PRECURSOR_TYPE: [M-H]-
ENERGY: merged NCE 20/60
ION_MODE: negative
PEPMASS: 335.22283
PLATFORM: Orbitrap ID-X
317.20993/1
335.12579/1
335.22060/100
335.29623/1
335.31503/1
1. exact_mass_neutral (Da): 336.2301
2. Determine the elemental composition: C20H32O4
